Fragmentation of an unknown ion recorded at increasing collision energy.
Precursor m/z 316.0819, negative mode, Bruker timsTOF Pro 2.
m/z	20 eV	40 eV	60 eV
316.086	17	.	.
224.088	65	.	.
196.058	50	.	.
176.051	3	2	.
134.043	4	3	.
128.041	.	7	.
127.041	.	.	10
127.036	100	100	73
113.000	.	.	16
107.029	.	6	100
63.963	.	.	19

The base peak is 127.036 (C7H5F2-) when the collision energy is low and 107.029 (C7H4F-) when it is high.
Which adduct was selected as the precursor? [M-H]-
Assign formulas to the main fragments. 224.088 C12H12F2NO-; 196.058 C10H8F2NO-; 127.036 C7H5F2-; 107.029 C7H4F-; 63.963 O2S-
Which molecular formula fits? C14H17F2NO3S
Elucidated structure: CC1(C)CN(C(=O)Cc2cc(F)ccc2F)CCS1(=O)=O
